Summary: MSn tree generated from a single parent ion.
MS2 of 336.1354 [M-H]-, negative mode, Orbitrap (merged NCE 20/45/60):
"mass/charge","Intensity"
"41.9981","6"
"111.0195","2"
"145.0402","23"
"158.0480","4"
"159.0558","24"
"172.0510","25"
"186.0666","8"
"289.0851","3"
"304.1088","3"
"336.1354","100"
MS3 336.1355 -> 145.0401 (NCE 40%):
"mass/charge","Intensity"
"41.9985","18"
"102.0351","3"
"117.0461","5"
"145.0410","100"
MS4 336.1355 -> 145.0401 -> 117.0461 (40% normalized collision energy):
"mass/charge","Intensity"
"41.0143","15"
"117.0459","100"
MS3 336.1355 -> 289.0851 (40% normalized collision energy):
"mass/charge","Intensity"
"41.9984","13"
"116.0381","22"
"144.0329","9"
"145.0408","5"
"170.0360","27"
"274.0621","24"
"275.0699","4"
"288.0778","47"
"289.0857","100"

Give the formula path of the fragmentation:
C19H18N3O3- -(C11H13NO2)-> C8H5N2O- -(CO)-> C7H5N2-
formula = C19H19N3O3
smiles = COCc1cccc(C(=O)N(C)Cc2nc(=O)c3ccccc3[nH]2)c1
